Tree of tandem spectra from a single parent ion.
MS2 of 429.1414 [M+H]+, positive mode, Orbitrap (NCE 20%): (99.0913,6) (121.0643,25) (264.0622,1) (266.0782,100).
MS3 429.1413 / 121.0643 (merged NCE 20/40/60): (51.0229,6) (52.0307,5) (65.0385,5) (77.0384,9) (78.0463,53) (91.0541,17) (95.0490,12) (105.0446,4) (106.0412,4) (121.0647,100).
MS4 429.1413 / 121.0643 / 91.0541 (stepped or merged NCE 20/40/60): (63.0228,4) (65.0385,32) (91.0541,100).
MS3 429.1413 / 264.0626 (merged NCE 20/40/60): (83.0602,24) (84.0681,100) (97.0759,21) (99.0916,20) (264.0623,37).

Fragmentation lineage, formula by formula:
C21H25N4O2S2+, minus C13H16N4OS2 gives C8H9O+, minus CH2O gives C7H7+
C21H25N4O2S2+, minus C9H11NO2 gives C12H14N3S2+
{"formula": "C21H24N4O2S2", "smiles": "COc1ccc(CNC(=O)N2CCN(Cc3nc(-c4cccs4)cs3)CC2)cc1"}
